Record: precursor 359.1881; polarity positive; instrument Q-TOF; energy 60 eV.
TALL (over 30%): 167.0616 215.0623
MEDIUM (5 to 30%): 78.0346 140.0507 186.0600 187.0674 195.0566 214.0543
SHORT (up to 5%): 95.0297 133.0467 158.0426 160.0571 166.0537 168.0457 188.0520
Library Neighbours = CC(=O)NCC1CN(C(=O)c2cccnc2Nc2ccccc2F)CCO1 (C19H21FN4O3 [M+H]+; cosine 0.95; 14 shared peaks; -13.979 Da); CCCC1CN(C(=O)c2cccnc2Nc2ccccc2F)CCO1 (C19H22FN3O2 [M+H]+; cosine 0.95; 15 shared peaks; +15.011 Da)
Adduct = [M+H]+
Formula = C19H23FN4O2
Fragments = 215.0623 C12H8FN2O+, 214.0543 C12H7FN2O+, 187.0674 C11H8FN2+, 186.0600 C11H7FN2+
Smiles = CN(C)CC1CN(C(=O)c2cccnc2Nc2ccccc2F)CCO1
Name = 3-{2-[(dimethylamino)methyl]morpholine-4-carbonyl}-N-(2-fluorophenyl)pyridin-2-amine
